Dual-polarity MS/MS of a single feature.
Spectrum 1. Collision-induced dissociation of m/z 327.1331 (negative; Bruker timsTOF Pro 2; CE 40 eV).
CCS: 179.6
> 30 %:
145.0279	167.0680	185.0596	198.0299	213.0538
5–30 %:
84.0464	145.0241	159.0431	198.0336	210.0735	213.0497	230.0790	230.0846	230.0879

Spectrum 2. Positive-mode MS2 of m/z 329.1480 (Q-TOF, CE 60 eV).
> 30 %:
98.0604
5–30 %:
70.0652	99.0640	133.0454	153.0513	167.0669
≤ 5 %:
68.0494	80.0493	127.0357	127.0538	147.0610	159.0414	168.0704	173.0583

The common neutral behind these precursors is 328.1404 from 327.1331 as [M-H]-, 328.1407 from 329.1480 as [M+H]+.
Chemical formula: C16H19F3N2O2
Assign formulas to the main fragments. from the [M+H]+ precursor, 167.0669 C10H9F2+, 153.0513 C9H7F2+, 98.0604 C5H8NO+, 70.0652 C4H8N+
Propose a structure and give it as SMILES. CC(CC(=O)NC1CC(=O)N(C)C1)c1ccc(C(F)(F)F)cc1
Exam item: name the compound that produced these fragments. N-(1-methyl-5-oxopyrrolidin-3-yl)-3-[4-(trifluoromethyl)phenyl]butanamide
